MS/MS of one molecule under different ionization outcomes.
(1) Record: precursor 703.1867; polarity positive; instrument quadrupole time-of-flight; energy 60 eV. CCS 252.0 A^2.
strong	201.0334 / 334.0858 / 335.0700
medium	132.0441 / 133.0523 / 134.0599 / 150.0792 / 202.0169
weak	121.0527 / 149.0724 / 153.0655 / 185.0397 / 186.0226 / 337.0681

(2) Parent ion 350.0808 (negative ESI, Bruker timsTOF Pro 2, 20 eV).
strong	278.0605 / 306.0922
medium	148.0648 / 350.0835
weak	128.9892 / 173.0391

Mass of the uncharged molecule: 351.0897 from 703.1867 as [2M+H]+; 351.0881 from 350.0808 as [M-H]-.
Formula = C15H17N3O5S
Fragments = from the [M-H]- precursor, 306.0922 C14H16N3O3S-; 278.0605 C12H12N3O3S-; 148.0648 C8H8N2O-
Smiles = CCn1cc(S(=O)(=O)N(C)c2ccc(C(N)=O)cc2)cc1C(=O)O
Name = 4-[(4-carbamoylphenyl)(methyl)sulfamoyl]-1-ethyl-1H-pyrrole-2-carboxylic acid
